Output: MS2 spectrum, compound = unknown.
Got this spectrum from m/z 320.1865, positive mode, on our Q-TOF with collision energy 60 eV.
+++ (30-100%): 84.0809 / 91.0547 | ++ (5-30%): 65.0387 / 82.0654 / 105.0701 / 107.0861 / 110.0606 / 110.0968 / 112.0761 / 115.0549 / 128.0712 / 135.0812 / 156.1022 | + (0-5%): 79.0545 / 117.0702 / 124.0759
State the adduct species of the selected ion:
[M+H]+
MolecularFormula:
C18H25NO4
Write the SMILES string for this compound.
CCOC(=O)C1CCCN(C(=O)C(C)Oc2cccc(C)c2)C1
